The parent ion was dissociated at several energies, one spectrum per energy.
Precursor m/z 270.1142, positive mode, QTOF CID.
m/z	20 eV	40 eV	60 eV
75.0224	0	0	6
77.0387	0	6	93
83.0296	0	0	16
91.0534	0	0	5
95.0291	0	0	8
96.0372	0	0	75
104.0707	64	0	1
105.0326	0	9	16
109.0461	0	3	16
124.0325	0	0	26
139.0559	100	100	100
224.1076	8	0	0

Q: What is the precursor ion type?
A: [M+H]+
Q: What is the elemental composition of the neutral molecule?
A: C13H16FNO4
Q: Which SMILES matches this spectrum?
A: CCC(NC(=O)Cc1ccc(OC)c(F)c1)C(=O)O
